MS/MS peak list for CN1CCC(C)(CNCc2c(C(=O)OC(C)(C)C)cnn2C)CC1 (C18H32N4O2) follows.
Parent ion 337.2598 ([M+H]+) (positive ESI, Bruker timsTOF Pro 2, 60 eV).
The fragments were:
126.1281 100
139.0507 25
123.0559 19
98.0970 15
109.0401 11
96.0815 5
83.0735 5
84.0812 4
112.1125 4
82.0656 3
137.0349 3
70.0659 3
150.0666 3
CCS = 184.6
